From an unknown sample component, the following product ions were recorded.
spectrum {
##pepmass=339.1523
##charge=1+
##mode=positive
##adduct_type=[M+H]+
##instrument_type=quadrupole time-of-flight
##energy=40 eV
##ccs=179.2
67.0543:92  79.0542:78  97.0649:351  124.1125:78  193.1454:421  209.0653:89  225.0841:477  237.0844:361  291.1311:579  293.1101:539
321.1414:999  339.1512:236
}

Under [M+H]+, neutral M equals 339.1523 - 1.0073 = 338.1450 Da.
Of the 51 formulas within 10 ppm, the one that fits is C17H20F2N2O3 (+2.4 ppm, RDBE 8).
Top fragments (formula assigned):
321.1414 C17H19F2N2O2+, loss of water (H2O)
293.1101 C15H15F2N2O2+, loss of C2H6O
291.1311 C16H17F2N2O+, loss of CH4O2
237.0844 C12H11F2N2O+, loss of C5H10O2
225.0841 C11H11F2N2O+, loss of C6H10O2
Interpreted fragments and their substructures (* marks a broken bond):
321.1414 *C1(CNc2cc(C)nc3ccc(OC(F)F)cc23)CCOCC1
237.0844 *CNc1cc(C)nc2ccc(OC(F)F)cc12
225.0841 *Nc1cc(C)nc2ccc(OC(F)F)cc12
ID: Cc1cc(NCC2(O)CCOCC2)c2cc(OC(F)F)ccc2n1  FORMULA: C17H20F2N2O3
